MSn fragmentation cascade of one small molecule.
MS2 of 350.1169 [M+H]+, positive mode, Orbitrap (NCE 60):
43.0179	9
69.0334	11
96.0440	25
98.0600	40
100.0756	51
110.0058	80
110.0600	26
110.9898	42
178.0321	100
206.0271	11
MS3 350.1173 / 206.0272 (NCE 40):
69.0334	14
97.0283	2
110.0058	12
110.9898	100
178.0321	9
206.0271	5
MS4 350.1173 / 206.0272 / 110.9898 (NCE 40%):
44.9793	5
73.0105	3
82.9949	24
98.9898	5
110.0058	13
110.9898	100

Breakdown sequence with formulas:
C16H20N3O4S+, minus C6H12N2O2 gives C10H8NO2S+
{"formula": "C16H19N3O4S", "smiles": "Cc1oc(-c2cccs2)nc1CC(=O)N1CCC(O)(C(N)=O)CC1"}
